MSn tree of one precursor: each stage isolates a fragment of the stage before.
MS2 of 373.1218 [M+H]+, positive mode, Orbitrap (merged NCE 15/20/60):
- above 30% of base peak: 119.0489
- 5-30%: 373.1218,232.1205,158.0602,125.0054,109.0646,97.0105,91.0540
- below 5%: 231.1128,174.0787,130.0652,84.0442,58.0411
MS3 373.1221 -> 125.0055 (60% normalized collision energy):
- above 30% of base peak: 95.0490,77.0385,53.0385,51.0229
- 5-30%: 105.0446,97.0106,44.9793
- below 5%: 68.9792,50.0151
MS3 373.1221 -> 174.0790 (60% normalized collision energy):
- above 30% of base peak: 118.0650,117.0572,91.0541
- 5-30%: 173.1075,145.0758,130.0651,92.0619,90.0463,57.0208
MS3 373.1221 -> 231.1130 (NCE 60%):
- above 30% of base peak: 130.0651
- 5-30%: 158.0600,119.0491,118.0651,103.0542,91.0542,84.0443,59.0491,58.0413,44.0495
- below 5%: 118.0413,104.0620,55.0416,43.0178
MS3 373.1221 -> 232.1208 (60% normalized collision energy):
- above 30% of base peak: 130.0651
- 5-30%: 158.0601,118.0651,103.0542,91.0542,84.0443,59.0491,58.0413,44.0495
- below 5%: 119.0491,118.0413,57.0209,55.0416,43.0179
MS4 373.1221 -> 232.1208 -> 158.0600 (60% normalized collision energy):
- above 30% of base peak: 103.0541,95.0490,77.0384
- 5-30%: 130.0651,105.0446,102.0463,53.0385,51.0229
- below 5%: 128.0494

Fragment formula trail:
C19H21N2O4S+ -(C13H16N2O3)-> C6H5OS+
C19H21N2O4S+ -(C9H11O3S)-> C10H10N2O+
C19H21N2O4S+ -(C6H6O2S)-> C13H15N2O2+
C19H21N2O4S+ -(C6H5O2S)-> C13H16N2O2+ -(C3H8NO)-> C10H8NO+
formula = C19H20N2O4S
smiles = COCCNc1oc(-c2ccccc2C)nc1S(=O)(=O)c1ccccc1
